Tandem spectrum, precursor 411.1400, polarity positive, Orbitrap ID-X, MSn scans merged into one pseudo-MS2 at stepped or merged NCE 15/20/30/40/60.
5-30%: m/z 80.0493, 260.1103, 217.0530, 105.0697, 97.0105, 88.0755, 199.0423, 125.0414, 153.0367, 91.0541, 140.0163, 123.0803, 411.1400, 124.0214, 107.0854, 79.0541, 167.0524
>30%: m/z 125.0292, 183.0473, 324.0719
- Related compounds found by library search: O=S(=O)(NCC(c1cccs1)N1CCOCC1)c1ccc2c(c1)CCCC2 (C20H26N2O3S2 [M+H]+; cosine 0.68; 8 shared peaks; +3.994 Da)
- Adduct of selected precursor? [M+H]+
- Formula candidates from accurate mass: C14H24ClF5N4S (-0.8 ppm), C16H24F2N2O6S (+1.0 ppm), C19H26N2O4S2 (-1.6 ppm), C13H25F3N2O7S (-1.8 ppm), C14H29F2O7PS (-3.0 ppm); 96 CHNOPSFCl formulas within 5 ppm
- What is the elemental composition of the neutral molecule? C19H26N2O4S2
- Neutral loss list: C4H9NO (morpholine) to 324.0719
- Resolved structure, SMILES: c1c(C)c(C)cc(S(=O)(=O)NCC(c2cccs2)N2CCOCC2)c1OC
